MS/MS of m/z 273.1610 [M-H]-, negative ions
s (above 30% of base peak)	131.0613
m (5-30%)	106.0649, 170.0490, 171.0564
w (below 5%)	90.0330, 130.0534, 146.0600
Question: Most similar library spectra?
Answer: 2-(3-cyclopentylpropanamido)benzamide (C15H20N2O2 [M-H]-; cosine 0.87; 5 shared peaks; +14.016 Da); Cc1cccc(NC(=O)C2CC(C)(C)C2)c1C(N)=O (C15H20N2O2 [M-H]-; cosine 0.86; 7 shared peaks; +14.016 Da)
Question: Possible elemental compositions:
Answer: C16H22N2O2 (+0.5 ppm), C11H22F4N2O (+5.3 ppm), C15H27ClO2 (-6.1 ppm); 9 CHNOPSFCl formulas within 10 ppm
Question: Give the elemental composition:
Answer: C16H22N2O2
Question: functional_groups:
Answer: amide, benzene ring
Question: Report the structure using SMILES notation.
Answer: Cc1cccc(NC(=O)CC(C)(C)C2CC2)c1C(N)=O
Question: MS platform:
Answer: Bruker timsTOF Pro 2
Question: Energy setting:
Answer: 60 eV
Question: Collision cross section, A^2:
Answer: 179.2
